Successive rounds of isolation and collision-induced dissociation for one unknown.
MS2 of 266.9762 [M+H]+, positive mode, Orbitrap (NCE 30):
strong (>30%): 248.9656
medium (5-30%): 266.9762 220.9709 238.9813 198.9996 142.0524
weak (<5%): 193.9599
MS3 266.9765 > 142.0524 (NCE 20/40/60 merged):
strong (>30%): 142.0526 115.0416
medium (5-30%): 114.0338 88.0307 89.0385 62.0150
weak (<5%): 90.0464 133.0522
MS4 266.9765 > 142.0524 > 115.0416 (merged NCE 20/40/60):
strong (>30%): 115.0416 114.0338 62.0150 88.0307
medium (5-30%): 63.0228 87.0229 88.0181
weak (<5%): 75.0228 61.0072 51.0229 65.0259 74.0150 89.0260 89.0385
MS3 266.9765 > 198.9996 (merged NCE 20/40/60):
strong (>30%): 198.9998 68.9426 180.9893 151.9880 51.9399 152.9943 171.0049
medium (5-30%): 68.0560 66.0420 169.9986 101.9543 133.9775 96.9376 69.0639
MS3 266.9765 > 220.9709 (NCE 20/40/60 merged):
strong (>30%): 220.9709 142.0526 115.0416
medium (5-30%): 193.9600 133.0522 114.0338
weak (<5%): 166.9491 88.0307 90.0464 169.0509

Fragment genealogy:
C10H8BrN2O2+ -(CH2BrO2)-> C9H6N2+ -(CHN)-> C8H5N+
C10H8BrN2O2+ -(CH2O2)-> C9H6BrN2+
Formula	C10H7BrN2O2
Smiles	O=C(O)c1cccc(-n2cc(Br)cn2)c1
